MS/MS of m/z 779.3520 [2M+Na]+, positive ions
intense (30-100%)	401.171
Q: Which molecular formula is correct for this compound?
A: C19H27ClN4O2
Q: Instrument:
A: Bruker timsTOF Pro 2
Q: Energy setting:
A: stepped 20/40/60 eV
Q: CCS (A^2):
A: 274.0
